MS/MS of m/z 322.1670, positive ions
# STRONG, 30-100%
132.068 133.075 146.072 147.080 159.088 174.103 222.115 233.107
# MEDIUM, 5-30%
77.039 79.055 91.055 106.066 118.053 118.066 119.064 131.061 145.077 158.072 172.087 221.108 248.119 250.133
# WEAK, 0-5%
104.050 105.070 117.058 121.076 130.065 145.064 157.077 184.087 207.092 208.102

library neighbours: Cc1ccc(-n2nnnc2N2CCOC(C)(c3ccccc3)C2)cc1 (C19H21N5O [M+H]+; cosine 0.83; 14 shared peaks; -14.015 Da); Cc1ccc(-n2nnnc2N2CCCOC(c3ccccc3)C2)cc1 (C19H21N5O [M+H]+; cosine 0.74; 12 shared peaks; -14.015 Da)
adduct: [M+H]+
neutral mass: 321.1590
candidate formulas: C15H20FN5O2 (-1.2 ppm), C18H19N5O (+2.4 ppm), C15H25F2NO2S (+7.2 ppm), C15H23N5OS (-8.1 ppm), C16H29Cl2NO (-9.0 ppm); 26 CHNOPSFCl formulas within 10 ppm
formula: C18H19N5O
precursor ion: C18H20N5O+
fragments: 147.080 C10H11O+; 106.066 C7H8N+; 91.055 C7H7+; 79.055 C6H7+; 77.039 C6H5+
smiles: Cc1ccc(-n2nnnc2N2CCOC(c3ccccc3)C2)cc1
instrument: Bruker timsTOF Pro 2
collision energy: 40 eV
ccs: 267.6
